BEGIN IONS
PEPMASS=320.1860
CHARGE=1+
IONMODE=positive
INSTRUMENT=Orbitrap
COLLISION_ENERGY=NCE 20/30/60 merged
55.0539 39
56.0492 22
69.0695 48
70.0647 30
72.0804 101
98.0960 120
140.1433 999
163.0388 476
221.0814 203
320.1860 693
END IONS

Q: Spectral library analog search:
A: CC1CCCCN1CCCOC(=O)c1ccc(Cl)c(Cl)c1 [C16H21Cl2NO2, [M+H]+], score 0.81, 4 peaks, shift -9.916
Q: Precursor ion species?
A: [M+H]+
Q: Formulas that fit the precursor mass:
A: C11H25N7O2S (-1.0 ppm), C18H25NO4 (+1.1 ppm), C8H23F2N7O4 (+2.4 ppm), C19H21N5 (-3.0 ppm), C13H26ClN5O2 (+3.8 ppm); 9 CHNOPSFCl formulas within 5 ppm
Q: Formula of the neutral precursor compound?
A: C18H25NO4
Q: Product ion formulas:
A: 221.0814 C12H13O4+, 163.0388 C9H7O3+, 140.1433 C9H18N+
Q: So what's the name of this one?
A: 1-(4-methylpiperidin-1-yl)propan-2-yl 2,3-dihydro-1,4-benzodioxine-6-carboxylate
Q: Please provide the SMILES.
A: CC1CCN(CC(C)OC(=O)c2ccc3c(c2)OCCO3)CC1
